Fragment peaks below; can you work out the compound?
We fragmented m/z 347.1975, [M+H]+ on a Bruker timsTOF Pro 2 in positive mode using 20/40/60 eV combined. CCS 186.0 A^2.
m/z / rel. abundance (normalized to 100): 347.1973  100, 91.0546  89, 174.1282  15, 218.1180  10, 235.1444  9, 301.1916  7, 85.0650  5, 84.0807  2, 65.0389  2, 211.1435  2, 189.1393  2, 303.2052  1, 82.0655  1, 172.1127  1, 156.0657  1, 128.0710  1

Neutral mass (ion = [M+H]+): 347.1975 - 1.0073 = 346.1902 Da.
Only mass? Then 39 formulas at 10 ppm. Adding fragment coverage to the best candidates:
C12H26N8O2S +0.8 ppm, 99%
C19H26N2O4 +2.8 ppm, 100%
C12H23FN8O3 +7.2 ppm, 99%
Candidate C19H26N2O4 preferred (+2.8 ppm, RDBE 8); candidates such as C12H26N8O2S achieve the same coverage only with more heteroatom kinds.
What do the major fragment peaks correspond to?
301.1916 C18H25N2O2+, loss of formic acid (or H2O + CO) (CH2O2)
235.1444 C13H19N2O2+, loss of C6H8O2
218.1180 C13H16NO2+, loss of C6H11NO2
174.1282 C12H16N+, loss of C7H11NO4
91.0546 C7H7+, loss of C12H20N2O4; benzyl/tropylium
85.0650 C5H9O+, loss of C14H18N2O3
Portions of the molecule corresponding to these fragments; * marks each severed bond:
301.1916 *C1(NC(=O)C2CCCCO2)CCCN(Cc2ccccc2)C1
235.1444 *NC1(C(=O)O)CCCN(Cc2ccccc2)C1
218.1180 *C1(C(=O)O)CCCN(Cc2ccccc2)C1
174.1282 *C1(*)CCCN(Cc2ccccc2)C1
Identified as O=C(NC1(C(=O)O)CCCN(Cc2ccccc2)C1)C1CCCCO1 (molecular formula C19H26N2O4).
Any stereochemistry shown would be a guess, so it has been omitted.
